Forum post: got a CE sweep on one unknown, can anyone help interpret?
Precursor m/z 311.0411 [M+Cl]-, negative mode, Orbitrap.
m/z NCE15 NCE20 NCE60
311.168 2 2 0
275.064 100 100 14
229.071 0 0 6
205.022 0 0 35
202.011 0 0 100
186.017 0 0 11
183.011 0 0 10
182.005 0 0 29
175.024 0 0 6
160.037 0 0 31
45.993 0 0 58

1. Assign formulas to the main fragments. 275.064 C11H10F3N2O3-; 160.037 C7H5F3N-; 45.993 NO2-
2. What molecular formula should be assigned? C11H11F3N2O3
3. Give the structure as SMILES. CC(C)C(=O)Nc1ccc([N+](=O)[O-])c(C(F)(F)F)c1
4. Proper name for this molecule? flutamide
